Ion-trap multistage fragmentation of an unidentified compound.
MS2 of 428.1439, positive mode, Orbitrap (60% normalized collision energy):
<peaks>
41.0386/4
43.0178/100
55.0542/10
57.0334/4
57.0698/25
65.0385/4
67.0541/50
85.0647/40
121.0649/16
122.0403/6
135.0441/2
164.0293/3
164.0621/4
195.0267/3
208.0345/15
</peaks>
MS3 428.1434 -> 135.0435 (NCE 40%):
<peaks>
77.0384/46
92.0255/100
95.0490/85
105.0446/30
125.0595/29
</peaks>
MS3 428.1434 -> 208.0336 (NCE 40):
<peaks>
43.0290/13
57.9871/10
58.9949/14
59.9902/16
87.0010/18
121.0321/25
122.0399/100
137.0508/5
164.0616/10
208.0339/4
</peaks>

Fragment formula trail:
C22H23FN3O3S+ -(C14H16FN3OS)-> C8H7O2+
C22H23FN3O3S+ -(C13H16O3)-> C9H7FN3S+
Adduct: [M+H]+
Formula: C22H22FN3O3S
Smiles: COc1cccc(C(=O)CSc2nnc(-c3ccc(F)cc3)n2CC2CCCO2)c1
